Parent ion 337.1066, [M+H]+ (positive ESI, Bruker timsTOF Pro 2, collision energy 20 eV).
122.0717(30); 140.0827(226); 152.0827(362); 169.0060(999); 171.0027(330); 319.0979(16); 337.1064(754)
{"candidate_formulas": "C15H17ClN4O3 (+1.2 ppm), C10H20ClF3N4OS (-1.6 ppm), C10H22FO9P (+2.3 ppm); 93 CHNOPSFCl formulas within 10 ppm", "formula": "C15H17ClN4O3", "groups": "amide; methoxy; benzene ring; aryl chloride", "smiles": "O(C)c1cccc(Cl)c1C(=O)NCC1CCOC1c1ncn[nH]1"}
